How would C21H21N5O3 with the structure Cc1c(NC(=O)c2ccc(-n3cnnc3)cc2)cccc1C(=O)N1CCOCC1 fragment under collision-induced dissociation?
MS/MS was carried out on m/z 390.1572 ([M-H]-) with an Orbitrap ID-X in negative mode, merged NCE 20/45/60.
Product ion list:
41.9980 3 CNO-
68.0249 40 C2H2N3-
117.0453 100 C7H5N2-
132.0449 4 C8H6NO-
176.0346 6
245.0923 8 C13H13N2O3-
372.1468 6 C21H18N5O2-
390.1571 64 C21H20N5O3-
